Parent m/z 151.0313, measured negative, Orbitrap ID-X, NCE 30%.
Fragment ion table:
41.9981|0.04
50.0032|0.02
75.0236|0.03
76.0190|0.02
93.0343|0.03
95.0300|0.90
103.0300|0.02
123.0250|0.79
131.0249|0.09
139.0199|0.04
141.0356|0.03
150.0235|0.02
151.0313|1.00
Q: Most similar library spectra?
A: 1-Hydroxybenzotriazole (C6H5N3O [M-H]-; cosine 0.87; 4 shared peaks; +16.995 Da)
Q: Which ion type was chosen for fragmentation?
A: [M-H]-
Q: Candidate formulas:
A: C7H5FN2O (-0.1 ppm), C9H9Cl (-4.6 ppm)
Q: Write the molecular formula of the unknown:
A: C7H5FN2O
Q: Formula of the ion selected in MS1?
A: C7H4FN2O-
Q: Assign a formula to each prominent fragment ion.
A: 131.0249 C7H3N2O-; 41.9981 CNO-
Q: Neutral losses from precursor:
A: FH (hydrogen fluoride) to 131.0249
Q: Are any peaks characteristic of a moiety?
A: 41.9981 = cyanate
Q: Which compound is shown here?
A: 6-Fluoro-1H-indazol-3(2H)-one
Q: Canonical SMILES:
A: O=c1[nH][nH]c2cc(F)ccc12
